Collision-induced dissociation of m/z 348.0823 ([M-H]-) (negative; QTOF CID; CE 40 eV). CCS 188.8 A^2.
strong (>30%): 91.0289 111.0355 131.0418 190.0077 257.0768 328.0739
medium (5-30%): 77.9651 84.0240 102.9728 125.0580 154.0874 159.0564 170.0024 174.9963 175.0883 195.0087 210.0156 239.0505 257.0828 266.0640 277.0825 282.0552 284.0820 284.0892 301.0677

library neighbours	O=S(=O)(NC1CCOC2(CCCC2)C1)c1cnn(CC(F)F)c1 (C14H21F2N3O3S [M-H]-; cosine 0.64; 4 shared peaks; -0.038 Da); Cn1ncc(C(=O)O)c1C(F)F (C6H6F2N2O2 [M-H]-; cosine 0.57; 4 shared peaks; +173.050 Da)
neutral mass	349.0908
formula	C13H17F2N3O4S
fragments	328.0739 C13H15FN3O4S-; 277.0825 C11H15F2N2O2S-; 257.0768 C11H14FN2O2S-; 210.0156 C5H6F2N3O2S-; 154.0874 C8H12NO2-; 131.0418 C5H5F2N2-; 111.0355 C5H4FN2-; 91.0289 C5H3N2-
smiles	O=C(O)C1CC12CCN(S(=O)(=O)c1cnn(CC(F)F)c1)CC2
